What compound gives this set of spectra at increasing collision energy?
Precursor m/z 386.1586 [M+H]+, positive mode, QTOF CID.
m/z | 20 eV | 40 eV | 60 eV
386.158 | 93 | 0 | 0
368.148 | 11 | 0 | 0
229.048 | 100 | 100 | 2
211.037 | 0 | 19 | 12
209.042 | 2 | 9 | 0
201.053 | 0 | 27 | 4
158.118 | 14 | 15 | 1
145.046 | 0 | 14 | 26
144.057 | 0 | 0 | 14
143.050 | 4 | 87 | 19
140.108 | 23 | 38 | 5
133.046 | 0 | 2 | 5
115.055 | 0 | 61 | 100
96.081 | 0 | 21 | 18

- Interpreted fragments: 368.148 C19H21F3NO3+, 229.048 C11H8F3O2+, 211.037 C11H6F3O+, 201.053 C10H8F3O+, 158.118 C8H16NO2+, 145.046 C7H7F2O+, 144.057 C10H8O+, 140.108 C8H14NO+
- Neutral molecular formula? C19H22F3NO4
- What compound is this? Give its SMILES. O=C(O)CCC1CCCN(C(=O)C2CC2c2ccccc2OC(F)(F)F)C1
